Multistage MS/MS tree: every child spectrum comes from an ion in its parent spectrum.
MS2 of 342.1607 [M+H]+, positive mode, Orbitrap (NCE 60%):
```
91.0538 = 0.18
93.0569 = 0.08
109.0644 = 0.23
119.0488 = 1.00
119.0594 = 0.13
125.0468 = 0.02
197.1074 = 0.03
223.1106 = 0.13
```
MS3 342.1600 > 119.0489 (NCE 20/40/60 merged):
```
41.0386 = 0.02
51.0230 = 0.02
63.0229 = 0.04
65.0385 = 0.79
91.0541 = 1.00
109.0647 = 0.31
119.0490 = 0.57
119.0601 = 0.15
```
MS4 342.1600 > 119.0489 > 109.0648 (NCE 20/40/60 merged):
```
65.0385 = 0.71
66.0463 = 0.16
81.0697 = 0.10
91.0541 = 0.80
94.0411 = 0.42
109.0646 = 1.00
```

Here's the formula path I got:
C22H20N3O+ -(C14H13N3)-> C8H7O+
1. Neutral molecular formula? C22H19N3O
2. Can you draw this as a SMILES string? Cc1cccc(C(=O)Nc2c(-c3ccccc3)nc3cc(C)ccn23)c1
